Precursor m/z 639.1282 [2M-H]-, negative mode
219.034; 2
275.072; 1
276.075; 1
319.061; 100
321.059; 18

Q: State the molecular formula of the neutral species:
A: C14H13ClN4O3
Q: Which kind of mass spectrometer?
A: Bruker timsTOF Pro 2
Q: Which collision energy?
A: 20 eV
Q: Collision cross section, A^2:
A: 234.6
